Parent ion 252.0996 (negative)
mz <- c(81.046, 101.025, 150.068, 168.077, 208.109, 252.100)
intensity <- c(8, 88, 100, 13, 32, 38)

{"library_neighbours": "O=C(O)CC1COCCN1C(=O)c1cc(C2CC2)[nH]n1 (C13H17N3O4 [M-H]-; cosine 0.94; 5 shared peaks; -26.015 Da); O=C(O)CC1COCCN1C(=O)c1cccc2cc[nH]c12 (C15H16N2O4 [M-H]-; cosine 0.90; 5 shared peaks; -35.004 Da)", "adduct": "[M-H]-", "formula": "C11H15N3O4", "fragments": "208.109 C10H14N3O2-; 168.077 C7H10N3O2-; 150.068 C7H8N3O-; 101.025 C4H5O3-; 81.046 C4H5N2-", "groups": "carboxylic acid, amide, morpholine, pyrazole", "smiles": "c1(C(=O)N2CCOCC2CC(=O)O)[nH]ncc1C", "instrument": "Bruker timsTOF Pro 2", "collision_energy": "20 eV", "ccs": "155.6"}
